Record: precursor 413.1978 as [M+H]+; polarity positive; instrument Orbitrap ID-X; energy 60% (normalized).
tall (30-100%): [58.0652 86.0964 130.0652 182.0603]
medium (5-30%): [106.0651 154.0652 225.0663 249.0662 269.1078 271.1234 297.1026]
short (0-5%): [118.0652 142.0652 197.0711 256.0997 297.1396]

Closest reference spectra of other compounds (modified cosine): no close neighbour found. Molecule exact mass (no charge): 412.1899. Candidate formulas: C19H29ClF4N2O (+0.2 ppm), C18H24N10S (-0.2 ppm), C25H24N4O2 (+1.4 ppm), C21H33Cl2F3 (-1.5 ppm), C19H31F3O4S (+2.4 ppm); 53 CHNOPSFCl formulas within 5 ppm. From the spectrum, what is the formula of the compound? C25H24N4O2. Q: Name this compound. bisindolylmaleimide i. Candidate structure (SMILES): CN(C)CCCn1cc(C2=C(c3c[nH]c4ccccc34)C(=O)NC2=O)c2ccccc21.
